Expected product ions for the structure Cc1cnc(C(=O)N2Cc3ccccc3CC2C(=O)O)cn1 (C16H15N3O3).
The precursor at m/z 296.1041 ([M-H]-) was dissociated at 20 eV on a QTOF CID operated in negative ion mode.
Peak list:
+++ (>30%): [224.1194; 252.1145]
++ (5-30%): [93.0447; 121.0404; 130.0658; 148.0512; 250.0984; 296.1037]
+ (<5%): [197.1081; 222.1034]
